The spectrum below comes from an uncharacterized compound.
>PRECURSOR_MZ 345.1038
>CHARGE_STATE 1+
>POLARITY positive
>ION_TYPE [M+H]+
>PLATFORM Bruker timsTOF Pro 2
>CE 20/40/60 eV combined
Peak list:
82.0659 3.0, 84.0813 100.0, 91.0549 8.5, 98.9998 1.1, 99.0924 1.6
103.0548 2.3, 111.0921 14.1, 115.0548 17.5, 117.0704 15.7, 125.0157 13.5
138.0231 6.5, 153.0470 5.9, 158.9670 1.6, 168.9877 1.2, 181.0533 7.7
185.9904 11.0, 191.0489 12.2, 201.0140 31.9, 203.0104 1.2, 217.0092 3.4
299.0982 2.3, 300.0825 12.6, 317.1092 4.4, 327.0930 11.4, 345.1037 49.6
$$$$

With [M+H]+ as the ion type, we get M = 345.1038 - 1.0073 = 344.0965.
Accurate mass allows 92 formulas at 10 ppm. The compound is C15H21ClN2O3S (+1.1 ppm, 6 rings plus double bonds).
Working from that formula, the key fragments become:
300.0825 C14H19ClNO2S+, loss of formamide (or NH3 + CO) (CH3NO)
201.0140 C9H10ClOS+, loss of C6H12N2O2
125.0157 C7H6Cl+, loss of C8H16N2O3S; chlorobenzyl
117.0704 C9H9+, loss of C6H13ClN2O3S
115.0548 C9H7+, loss of C6H15ClN2O3S
111.0921 C6H11N2+, loss of C9H11ClO3S
84.0813 C5H10N+, loss of C10H12ClNO3S
For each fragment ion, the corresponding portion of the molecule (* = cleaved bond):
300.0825 *CCCCC(*)NS(=O)(=O)c1cc(C(C)C)ccc1Cl
117.0704 *c1ccc(C(C)C)cc1*
115.0548 *c1ccc(C(C)C)cc1*
What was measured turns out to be CC(C)c1ccc(Cl)c(S(=O)(=O)NC2CCCCNC2=O)c1, i.e. C15H21ClN2O3S.
